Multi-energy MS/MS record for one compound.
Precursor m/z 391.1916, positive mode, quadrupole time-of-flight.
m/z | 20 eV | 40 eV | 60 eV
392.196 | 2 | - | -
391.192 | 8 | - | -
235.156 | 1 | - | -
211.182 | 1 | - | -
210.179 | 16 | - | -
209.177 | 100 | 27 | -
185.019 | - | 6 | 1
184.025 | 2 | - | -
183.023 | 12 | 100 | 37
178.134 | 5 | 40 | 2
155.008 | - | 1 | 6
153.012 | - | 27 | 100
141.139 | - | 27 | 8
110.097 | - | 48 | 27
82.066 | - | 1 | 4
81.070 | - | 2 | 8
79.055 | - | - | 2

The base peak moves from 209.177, C11H21N4+, at the lowest energy to 153.012, C6H5N2OS+, at the highest.
Adduct	[M+H]+
Formula	C18H26N6O2S
Smiles	CN(C(=O)Nc1nc2c(s1)COCC2)C1CCN(CCn2cccn2)CC1
